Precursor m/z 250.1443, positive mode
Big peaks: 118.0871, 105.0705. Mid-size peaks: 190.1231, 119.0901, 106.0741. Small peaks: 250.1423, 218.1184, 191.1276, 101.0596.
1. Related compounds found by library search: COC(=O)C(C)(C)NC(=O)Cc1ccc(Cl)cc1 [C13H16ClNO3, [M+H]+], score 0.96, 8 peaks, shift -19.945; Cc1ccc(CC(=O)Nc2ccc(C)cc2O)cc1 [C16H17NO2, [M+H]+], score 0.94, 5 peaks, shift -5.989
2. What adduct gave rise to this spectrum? [M+H]+
3. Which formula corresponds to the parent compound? C14H19NO3
4. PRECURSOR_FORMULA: C14H20NO3+
5. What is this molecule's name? methyl 2-methyl-2-[2-(2-methylphenyl)acetamido]propanoate
6. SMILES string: COC(=O)C(C)(C)NC(=O)Cc1ccccc1C
7. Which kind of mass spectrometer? Bruker timsTOF Pro 2
8. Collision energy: 20 eV
9. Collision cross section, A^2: 153.3
